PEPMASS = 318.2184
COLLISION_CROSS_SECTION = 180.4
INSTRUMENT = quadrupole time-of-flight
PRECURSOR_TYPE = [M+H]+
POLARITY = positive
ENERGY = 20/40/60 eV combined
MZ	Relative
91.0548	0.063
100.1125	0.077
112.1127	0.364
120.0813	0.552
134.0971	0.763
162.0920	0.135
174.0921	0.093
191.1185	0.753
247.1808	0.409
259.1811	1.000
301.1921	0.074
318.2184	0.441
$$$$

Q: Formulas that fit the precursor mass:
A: C18H27N3O2 (+2.5 ppm), C16H32NO3P (-2.7 ppm), C13H28ClN7 (+5.2 ppm); 12 CHNOPSFCl formulas within 10 ppm
Q: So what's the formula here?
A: C18H27N3O2
Q: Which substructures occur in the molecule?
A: amide, aniline nitrogen, benzene ring, piperidine
Q: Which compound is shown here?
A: 3-[(3-methylphenyl)[2-(4-methylpiperidin-1-yl)-2-oxoethyl]amino]propanamide
Q: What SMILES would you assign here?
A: Cc1cccc(N(CCC(N)=O)CC(=O)N2CCC(C)CC2)c1
